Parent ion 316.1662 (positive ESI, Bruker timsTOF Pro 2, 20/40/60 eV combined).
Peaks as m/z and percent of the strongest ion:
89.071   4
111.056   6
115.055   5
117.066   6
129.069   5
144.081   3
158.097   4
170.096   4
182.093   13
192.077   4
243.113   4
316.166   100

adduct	[M+H]+
formula	C17H21N3O3
smiles	COCc1nc(O)cc(N2CCOC(c3ccccc3C)C2)n1
name	2-(methoxymethyl)-6-[2-(2-methylphenyl)morpholin-4-yl]pyrimidin-4-ol
